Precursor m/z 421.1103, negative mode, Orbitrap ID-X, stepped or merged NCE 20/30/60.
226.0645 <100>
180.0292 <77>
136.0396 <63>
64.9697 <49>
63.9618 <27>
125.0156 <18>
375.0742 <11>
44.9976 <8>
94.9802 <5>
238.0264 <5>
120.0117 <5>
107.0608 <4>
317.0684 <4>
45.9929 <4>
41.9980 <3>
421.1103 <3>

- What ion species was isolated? [M-H]-
- Give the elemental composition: C19H23ClN4O3S
- Annotated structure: c1ccc(N2CCN(S(=O)(=O)CCNC(=O)Cc3ccccc3Cl)CC2)nc1
